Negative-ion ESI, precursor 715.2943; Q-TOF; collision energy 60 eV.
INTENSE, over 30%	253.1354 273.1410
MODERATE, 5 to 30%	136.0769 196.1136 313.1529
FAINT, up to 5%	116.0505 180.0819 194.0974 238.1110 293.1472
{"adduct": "[2M-H]-", "formula": "C17H21F3N2O3", "smiles": "CNC(=O)CC1CCN(C(C(=O)O)c2ccccc2C(F)(F)F)CC1"}
